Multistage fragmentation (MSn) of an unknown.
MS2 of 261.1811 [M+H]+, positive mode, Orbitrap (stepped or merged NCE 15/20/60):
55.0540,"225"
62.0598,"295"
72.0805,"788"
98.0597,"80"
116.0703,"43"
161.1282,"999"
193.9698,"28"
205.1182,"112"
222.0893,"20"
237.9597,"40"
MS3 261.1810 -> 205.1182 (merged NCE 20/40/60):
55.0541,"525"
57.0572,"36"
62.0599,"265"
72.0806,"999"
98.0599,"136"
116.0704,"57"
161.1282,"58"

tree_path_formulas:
C12H25N2O4+ -(C4H8)-> C8H17N2O4+
formula: C12H24N2O4
smiles: CON(C)C(=O)C(NC(=O)OC(C)(C)C)C(C)C
